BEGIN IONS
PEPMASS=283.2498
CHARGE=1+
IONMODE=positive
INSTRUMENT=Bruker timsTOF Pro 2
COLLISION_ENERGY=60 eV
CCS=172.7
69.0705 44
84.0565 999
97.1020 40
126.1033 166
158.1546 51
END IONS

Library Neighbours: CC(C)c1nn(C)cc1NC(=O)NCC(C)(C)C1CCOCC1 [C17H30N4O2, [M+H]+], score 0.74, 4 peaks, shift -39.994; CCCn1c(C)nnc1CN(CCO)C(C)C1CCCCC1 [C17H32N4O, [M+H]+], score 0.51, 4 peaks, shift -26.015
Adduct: [M+H]+
Candidate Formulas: C15H30N4O (+2.0 ppm), C8H27FN10 (+7.5 ppm)
Formula: C15H30N4O
Smiles: CCCn1c(C)nnc1CN(C)C(CO)CC(C)(C)C
Name: 4,4-dimethyl-2-{methyl[(5-methyl-4-propyl-4H-1,2,4-triazol-3-yl)methyl]amino}pentan-1-ol
